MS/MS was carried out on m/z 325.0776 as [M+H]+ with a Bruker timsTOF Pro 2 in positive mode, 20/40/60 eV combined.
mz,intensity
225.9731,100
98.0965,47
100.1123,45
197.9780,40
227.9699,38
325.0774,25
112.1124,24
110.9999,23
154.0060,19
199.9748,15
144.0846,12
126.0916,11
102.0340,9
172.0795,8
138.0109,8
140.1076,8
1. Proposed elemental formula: C15H17ClN2O2S
2. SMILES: CC1CCCN(C(=O)CSc2nc3cc(Cl)ccc3o2)C1
